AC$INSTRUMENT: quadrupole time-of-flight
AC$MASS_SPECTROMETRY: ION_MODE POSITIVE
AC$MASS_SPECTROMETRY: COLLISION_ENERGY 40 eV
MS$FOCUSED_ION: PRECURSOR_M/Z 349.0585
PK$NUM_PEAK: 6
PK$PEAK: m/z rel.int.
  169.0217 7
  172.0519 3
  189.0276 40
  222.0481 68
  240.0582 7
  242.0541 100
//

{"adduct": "[M+H]+", "precursor_ion": "C12H12F3N4O3S+", "fragments": "242.0541 C10H7F3N3O+", "formula": "C12H11F3N4O3S", "rdbe": "8", "smiles": "n1ccc(-c2noc(C3CCN(C)S3(=O)=O)n2)cc1C(F)(F)F"}
